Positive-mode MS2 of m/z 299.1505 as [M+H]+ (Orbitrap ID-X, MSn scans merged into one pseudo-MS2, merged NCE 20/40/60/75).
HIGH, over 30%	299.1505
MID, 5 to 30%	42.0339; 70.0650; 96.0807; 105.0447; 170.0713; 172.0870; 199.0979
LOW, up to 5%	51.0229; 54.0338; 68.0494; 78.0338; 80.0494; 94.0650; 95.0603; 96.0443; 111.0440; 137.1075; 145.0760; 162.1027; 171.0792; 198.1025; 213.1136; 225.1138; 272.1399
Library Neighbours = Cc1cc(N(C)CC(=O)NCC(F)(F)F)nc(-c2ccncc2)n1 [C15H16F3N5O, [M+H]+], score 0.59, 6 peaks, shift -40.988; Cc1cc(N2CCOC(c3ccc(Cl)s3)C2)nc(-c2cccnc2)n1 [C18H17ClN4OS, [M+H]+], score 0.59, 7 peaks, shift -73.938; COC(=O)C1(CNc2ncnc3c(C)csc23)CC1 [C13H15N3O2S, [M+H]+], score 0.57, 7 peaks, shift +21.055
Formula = C16H18N4O2
Smiles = Cc1cc(N2CC3COCC(C2)O3)nc(-c2cccnc2)n1
